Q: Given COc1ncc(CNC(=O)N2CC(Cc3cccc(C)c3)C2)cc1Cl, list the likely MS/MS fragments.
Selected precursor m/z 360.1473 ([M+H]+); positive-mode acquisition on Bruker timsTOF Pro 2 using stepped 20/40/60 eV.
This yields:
**HIGH (> 30 %)** 87.000 143.086 [C11H11+] 145.102 [C11H13+] 156.022 [C7H7ClNO+] 360.148 [C19H23ClN3O2+]
**MID (5–30 %)** 105.071 [C8H9+] 114.995 128.027 [C6H7ClN+] 128.063 [C10H8+] 130.078 [C10H10+] 142.006 [C6H5ClNO+] 144.022 [C6H7ClNO+] 199.027 [C8H8ClN2O2+] 217.134 [C13H17N2O+]
CCS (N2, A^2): 187.2
